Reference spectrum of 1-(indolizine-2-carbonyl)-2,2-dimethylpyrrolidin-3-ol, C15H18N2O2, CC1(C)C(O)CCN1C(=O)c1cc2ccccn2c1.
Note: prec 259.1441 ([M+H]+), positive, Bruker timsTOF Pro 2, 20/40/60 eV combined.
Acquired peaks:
|peak_mz|relative abundance %|Annotation|
|:-:|:-:|:-:|
|79.0560|3|C6H7+|
|81.0704|4|C6H9+|
|89.0392|22||
|99.0815|3|C6H11O+|
|116.0503|67|C8H6N+|
|118.0654|5|C8H8N+|
|124.0765|21|C7H10NO+|
|142.0870|4|C7H12NO2+|
|144.0452|100|C9H6NO+|
|241.1351|4|C15H17N2O+|
|259.1452|91|C15H19N2O2+|
Collision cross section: 160.5
